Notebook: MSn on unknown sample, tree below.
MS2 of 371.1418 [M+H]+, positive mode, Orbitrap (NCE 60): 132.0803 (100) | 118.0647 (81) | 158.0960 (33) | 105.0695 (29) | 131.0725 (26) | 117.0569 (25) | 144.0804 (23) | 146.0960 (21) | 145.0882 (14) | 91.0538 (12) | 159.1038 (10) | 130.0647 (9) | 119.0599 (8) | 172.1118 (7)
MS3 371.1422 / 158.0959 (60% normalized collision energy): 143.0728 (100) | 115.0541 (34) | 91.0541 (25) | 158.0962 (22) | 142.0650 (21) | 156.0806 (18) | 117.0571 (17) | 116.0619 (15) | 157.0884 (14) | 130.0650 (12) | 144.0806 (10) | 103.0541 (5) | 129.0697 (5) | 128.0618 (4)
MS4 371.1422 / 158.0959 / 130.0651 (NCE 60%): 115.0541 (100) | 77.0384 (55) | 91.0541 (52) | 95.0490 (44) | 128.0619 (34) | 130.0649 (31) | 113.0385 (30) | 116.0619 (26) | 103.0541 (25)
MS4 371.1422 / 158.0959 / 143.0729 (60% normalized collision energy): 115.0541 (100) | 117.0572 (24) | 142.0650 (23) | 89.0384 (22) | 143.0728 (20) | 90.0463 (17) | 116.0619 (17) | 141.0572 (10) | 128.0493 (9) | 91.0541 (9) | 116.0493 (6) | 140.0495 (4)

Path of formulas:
C20H23N2O3S+, minus C9H11NO3S gives C11H12N+, minus C2H4 gives C9H8N+
C20H23N2O3S+, minus C9H11NO3S gives C11H12N+, minus CH3 gives C10H9N+
Q: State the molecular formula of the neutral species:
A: C20H22N2O3S
Q: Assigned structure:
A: Cc1ccc(N2C(=O)N(c3cccc(C)c3C)C3CS(=O)(=O)CC32)cc1
